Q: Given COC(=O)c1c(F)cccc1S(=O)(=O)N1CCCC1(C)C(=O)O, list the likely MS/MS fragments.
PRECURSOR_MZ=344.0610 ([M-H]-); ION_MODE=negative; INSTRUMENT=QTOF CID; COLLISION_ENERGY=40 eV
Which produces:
large [>30%]: [95.030 [C6H4F-], 133.029 [C8H5O2-]]
medium [5-30%]: [75.024 [C6H3-], 77.040 [C6H5-], 105.034 [C7H5O-], 125.041 [C7H6FO-], 169.030, 199.982, 216.996]
small [<5%]: [153.037 [C8H6FO2-]]
